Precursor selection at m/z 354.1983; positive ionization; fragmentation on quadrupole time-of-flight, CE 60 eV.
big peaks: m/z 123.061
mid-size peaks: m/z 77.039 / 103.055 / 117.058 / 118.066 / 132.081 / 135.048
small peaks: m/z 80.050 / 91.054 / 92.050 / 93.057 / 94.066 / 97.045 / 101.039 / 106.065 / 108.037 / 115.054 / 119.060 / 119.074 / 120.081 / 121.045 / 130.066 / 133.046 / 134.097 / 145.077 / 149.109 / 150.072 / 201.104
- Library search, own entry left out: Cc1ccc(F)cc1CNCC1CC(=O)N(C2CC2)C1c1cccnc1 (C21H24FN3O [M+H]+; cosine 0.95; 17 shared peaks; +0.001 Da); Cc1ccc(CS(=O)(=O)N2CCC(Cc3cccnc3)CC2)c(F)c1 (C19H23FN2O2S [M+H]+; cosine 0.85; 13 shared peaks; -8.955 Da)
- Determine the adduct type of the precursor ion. [M+H]+
- What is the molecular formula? C21H24FN3O
- Substructure-indicative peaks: 77.039 = phenyl
- Inferred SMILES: Cc1cc(F)ccc1CNCC1CC(=O)N(C2CC2)C1c1cccnc1
